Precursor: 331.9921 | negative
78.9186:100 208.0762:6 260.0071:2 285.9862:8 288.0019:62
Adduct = [M-H]-
Formula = C15H12BrNO3
Precursor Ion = C15H11BrNO3-
Fragments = 288.0019 C14H11BrNO-; 285.9862 C14H9BrNO-; 208.0762 C14H10NO-; 78.9186 Br-
Neutral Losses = CO2 (carbon dioxide) to 288.0019; CH2O2 (formic acid (or H2O + CO)) to 285.9862
Diagnostic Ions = 78.9186 = bromide
Class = Benzophenones
Groups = carboxylic acid; ketone; aniline nitrogen; benzene ring; aryl bromide
Name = Bromfenac
Smiles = Nc1c(CC(=O)O)cccc1C(=O)c1ccc(Br)cc1
Instrument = Orbitrap ID-X, MSn scans merged into one pseudo-MS2
Collision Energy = merged NCE 15/20/40/60
